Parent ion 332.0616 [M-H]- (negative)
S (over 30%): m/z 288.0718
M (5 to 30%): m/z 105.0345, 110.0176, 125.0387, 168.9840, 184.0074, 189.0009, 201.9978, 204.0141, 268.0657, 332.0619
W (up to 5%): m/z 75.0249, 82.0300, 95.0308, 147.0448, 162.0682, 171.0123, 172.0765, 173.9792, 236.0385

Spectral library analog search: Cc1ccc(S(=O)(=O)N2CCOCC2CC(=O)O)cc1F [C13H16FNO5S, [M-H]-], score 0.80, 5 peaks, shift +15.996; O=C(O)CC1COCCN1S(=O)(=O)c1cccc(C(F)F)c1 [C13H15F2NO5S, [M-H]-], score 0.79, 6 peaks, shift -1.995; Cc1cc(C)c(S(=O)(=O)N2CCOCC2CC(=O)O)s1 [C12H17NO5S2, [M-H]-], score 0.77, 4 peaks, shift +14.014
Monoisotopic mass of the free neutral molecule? 333.0682
Candidate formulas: C13H16FNO6S (+1.9 ppm), C12H15NO10 (-2.2 ppm), C13H11N5O6 (-6.2 ppm); 79 CHNOPSFCl formulas within 10 ppm
Predicted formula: C13H16FNO6S
Ion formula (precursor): C13H15FNO6S-
Note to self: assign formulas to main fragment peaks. 288.0718 C12H15FNO4S-, 204.0141 C7H7FNO3S-, 110.0176 C6H3FO-
Resolved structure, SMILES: COc1ccc(S(=O)(=O)N2CCC(OC)(C(=O)O)C2)c(F)c1
Instrument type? Bruker timsTOF Pro 2
CE: 20/40/60 eV combined
CCS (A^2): 168.7
